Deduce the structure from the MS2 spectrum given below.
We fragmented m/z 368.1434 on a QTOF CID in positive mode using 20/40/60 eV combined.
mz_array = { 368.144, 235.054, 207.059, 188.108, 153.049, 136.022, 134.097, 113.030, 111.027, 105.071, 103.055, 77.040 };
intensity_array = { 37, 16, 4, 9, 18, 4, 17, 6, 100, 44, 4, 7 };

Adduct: [M+H]+
Formula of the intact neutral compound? C20H21N3O2S
Report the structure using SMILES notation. Cc1ccc(Cc2noc(C3CC(=O)N(CCc4ccccc4)C3)n2)s1
